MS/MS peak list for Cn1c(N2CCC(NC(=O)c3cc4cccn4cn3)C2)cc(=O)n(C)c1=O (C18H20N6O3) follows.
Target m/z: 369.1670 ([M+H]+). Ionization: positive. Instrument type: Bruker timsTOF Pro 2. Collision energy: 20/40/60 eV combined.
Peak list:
mz <- c(369.1671, 117.0450, 145.0401, 208.1086, 151.0871, 90.0340, 144.0560, 94.0654)
intensity <- c(100, 80, 76, 74, 21, 11, 8, 7)
CCS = 187.8
